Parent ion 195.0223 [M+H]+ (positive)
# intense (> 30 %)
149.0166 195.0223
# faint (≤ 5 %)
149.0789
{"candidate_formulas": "C8H6N2O2S (+0.1 ppm), C7H8ClFO3 (+2.2 ppm), C8H3F5 (-2.4 ppm), C6H8FO4P (+3.1 ppm)", "formula": "C8H6N2O2S", "fragments": "149.0166 C7H5N2S+", "groups": "carboxylic acid, thiophene, pyrimidine", "smiles": "Cc1csc2c(C(=O)O)ncnc12", "instrument": "Orbitrap ID-X", "collision_energy": "NCE 20%"}
